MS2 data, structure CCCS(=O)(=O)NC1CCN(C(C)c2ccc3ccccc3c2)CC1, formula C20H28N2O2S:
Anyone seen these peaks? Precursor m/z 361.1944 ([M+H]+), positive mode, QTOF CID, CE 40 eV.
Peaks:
#m/z (Th)|INTENSITY %|Ion
155.086|100|C12H11+
153.070|6|C12H9+
84.081|4|C5H10N+
154.077|4|
129.069|2|C10H9+
Collision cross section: 187.8
